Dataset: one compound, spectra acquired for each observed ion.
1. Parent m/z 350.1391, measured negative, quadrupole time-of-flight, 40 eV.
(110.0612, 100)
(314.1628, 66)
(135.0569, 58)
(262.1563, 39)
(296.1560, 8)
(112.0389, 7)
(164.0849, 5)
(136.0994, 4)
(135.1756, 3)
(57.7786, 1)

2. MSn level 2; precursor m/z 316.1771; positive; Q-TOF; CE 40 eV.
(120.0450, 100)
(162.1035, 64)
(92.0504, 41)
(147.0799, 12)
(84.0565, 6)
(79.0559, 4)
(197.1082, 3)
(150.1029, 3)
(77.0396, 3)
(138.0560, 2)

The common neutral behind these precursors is 315.1697 from 350.1391 as [M+Cl]-; 315.1698 from 316.1771 as [M+H]+.
{"formula": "C16H21N5O2", "fragments": "from the [M+Cl]- precursor, 314.1628 C16H20N5O2-; 136.0994 C8H12N2-; 135.0569 C7H7N2O-; 110.0612 C6H8NO-", "smiles": "Cc1ccc(C(=O)NCC2CC(c3nncn3C)CC2O)cn1"}
